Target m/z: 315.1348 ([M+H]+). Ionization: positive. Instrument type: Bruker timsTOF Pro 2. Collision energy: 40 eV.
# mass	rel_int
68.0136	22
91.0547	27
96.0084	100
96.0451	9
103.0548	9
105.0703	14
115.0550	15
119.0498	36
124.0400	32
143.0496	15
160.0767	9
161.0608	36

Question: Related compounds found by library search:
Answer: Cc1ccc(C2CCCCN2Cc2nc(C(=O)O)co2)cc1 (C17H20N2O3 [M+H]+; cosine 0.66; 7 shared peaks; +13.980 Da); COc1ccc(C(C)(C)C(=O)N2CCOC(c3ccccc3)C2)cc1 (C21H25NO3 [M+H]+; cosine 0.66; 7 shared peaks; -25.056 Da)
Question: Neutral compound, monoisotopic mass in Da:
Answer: 314.1267
Question: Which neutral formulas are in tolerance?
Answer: C11H24Cl2N4O2 (-0.3 ppm), C17H18N2O4 (+2.8 ppm), C13H24ClFO5 (-6.7 ppm); 48 CHNOPSFCl formulas within 10 ppm
Question: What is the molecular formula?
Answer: C17H18N2O4
Question: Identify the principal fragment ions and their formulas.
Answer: 161.0608 C10H9O2+; 143.0496 C10H7O+; 124.0400 C6H6NO2+; 119.0498 C8H7O+; 115.0550 C9H7+; 96.0084 C4H2NO2+; 91.0547 C7H7+; 68.0136 C3H2NO+
Question: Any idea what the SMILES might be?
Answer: CCc1nocc1C(=O)N1CCc2c(cccc2C(=O)OC)C1
